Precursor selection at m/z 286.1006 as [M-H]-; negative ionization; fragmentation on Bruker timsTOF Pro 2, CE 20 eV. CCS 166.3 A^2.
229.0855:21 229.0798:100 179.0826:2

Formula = C12H15F2N3O3
Fragments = 229.0855 C12H11N3O2-; 229.0798 C10H11F2N2O2-
Rdbe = 6
Smiles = CNC(=O)NC(=O)CNc1cccc(OC(F)F)c1C
